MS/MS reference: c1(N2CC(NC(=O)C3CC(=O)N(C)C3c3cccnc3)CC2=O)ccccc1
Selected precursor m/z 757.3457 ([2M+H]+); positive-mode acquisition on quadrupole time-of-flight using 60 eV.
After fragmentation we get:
160.0767 (95) (C10H10NO+);
177.1039 (9) (C10H13N2O+);
193.0960 (5) (C10H13N2O2+);
203.0817 (8) (C11H11N2O2+);
220.1090 (11) (C11H14N3O2+);
379.1766 (100) (C21H23N4O3+)
